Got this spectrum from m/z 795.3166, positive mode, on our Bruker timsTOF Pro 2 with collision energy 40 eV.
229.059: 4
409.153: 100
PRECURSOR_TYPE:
[2M+Na]+
Molecular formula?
C24H22N2O3
Main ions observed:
409.153 C24H22N2NaO3+, 229.059 C10H10N2NaO3+
SMILES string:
CC(NC(=O)c1cccc(N2CCOC2=O)c1)(c1ccccc1)c1ccccc1
